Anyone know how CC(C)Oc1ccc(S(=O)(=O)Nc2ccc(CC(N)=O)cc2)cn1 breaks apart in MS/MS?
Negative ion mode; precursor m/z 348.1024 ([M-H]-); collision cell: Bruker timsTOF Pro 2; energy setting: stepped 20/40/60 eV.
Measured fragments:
348.102:999 306.055:414 157.992:184 262.041:110 94.029:88 149.072:70 197.071:40 156.984:36 198.079:28
